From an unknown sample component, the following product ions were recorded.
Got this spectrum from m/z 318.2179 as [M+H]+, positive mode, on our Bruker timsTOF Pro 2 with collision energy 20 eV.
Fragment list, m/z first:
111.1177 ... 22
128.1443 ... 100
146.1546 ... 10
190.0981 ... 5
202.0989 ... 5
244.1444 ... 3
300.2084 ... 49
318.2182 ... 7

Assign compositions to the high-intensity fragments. 300.2084 C18H26N3O+, 190.0981 C10H12N3O+, 146.1546 C8H20NO+, 128.1443 C8H18N+, 111.1177 C8H15+
What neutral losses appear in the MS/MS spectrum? H2O (water) to 300.2084
Top-ranked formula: C18H27N3O2
From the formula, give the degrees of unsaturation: 7
Functional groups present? alcohol; nitrile; urea; benzene ring
Deduced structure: CC(NC(=O)NCC(C)(C)C(O)C(C)C)c1cccc(C#N)c1
